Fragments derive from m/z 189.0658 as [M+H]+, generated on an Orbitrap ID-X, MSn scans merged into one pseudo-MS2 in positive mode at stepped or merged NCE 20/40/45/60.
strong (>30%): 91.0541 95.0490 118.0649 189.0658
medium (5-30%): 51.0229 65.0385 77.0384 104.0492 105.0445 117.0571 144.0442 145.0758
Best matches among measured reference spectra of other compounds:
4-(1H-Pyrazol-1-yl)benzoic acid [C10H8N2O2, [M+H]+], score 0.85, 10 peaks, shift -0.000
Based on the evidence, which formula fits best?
C10H8N2O2
Assign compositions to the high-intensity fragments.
145.0758 C9H9N2+, 77.0384 C6H5+
What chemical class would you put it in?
Azoles
Write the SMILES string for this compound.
c1c(C(=O)O)cnn1-c1ccccc1
